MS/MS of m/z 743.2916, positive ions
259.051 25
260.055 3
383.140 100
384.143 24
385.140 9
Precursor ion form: [2M+Na]+
Neutral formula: C19H24N2O3S
Inferred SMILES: Cc1c(S(=O)(=O)N2CC3(CCCO3)C2C2CC2)c2ccccc2n1C
Give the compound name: 3-({1-cyclopropyl-5-oxa-2-azaspiro[3.4]octan-2-yl}sulfonyl)-1,2-dimethyl-1H-indole
Instrument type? Bruker timsTOF Pro 2
Collision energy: 40 eV
Collision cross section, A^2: 268.3
